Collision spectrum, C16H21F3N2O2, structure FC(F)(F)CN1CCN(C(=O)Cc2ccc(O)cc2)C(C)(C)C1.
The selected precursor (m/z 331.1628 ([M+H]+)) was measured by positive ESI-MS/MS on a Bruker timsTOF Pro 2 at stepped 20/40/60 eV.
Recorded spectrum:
77.0388 84 C6H5+
79.0546 21 C6H7+
107.0499 964
154.0847 84 C6H11F3N+
178.0872 999 C10H12NO2+
180.0998 91 C8H13F3N+
197.1270 422 C8H16F3N2+
331.1636 159 C16H22F3N2O2+
CCS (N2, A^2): 175.7
